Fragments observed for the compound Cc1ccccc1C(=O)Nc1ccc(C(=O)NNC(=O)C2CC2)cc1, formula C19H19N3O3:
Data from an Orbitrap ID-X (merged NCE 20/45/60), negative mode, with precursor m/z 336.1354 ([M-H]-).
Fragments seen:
```
41.9980 (I=18)
84.0449 (I=4)
91.0547 (I=4)
125.0351 (I=8)
159.0193 (I=4)
210.0917 (I=45)
253.0977 (I=5)
336.1346 (I=100)
```
